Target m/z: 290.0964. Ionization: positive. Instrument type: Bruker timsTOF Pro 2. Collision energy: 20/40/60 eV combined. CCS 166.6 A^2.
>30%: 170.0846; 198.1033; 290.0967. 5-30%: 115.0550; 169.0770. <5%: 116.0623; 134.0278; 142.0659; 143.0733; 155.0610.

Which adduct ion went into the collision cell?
[M+H]+
Molecular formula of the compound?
C14H15N3O2S
What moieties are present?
sulfonamide, benzene ring, pyrimidine
Assigned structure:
O=S1(=O)CCCN1Cc1cccc(-c2cncnc2)c1
